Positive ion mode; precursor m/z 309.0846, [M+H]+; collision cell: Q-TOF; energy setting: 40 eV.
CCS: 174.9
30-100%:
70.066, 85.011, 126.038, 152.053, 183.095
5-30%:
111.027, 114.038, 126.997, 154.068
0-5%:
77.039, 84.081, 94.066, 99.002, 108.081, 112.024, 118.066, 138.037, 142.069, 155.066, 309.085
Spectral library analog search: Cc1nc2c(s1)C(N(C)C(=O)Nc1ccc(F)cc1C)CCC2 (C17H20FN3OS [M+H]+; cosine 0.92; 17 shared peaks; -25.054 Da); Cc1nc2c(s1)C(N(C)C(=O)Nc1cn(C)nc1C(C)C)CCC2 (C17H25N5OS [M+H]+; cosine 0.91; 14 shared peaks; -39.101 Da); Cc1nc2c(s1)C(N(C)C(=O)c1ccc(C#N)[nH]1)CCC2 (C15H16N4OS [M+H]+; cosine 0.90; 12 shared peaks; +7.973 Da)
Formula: C13H16N4OS2
What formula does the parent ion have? C13H17N4OS2+
What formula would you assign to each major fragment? 183.095 C9H15N2S+, 154.068 C8H12NS+, 152.053 C8H10NS+, 126.997 C4H3N2OS+, 126.038 C6H8NS+, 114.038 C5H8NS+, 111.027 C6H7S+, 70.066 C4H8N+
Name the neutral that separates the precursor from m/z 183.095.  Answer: C4H2N2OS
Which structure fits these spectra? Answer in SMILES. Cc1nc2c(s1)C(N(C)C(=O)Nc1cnsc1)CCC2
Assigned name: 3-methyl-3-(2-methyl-4,5,6,7-tetrahydro-1,3-benzothiazol-7-yl)-1-(1,2-thiazol-4-yl)urea
